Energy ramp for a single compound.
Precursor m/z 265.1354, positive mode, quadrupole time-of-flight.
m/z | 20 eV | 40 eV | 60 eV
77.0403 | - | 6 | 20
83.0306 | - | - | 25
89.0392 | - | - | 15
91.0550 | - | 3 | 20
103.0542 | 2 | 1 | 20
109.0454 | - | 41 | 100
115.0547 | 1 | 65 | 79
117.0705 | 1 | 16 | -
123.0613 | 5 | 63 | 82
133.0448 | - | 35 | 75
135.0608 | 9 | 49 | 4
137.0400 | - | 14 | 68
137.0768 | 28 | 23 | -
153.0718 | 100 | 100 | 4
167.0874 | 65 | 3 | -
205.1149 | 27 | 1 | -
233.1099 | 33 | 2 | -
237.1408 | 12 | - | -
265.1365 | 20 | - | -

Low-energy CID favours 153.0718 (C9H10FO+), whereas high-energy CID favours 109.0454 (C7H6F+).
ADDUCT: [M+H-CH3OH]+
FRAGMENTS: 237.1408 C13H18FN2O+; 233.1099 C13H14FN2O+; 205.1149 C12H14FN2+; 153.0718 C9H10FO+; 137.0400 C8H6FO+; 135.0608 C9H8F+; 133.0448 C9H6F+; 123.0613 C8H8F+
FORMULA: C15H21FN2O3
SMILES: N1(CC(OC)OC)CCNC(=O)C1c1ccc(F)cc1C
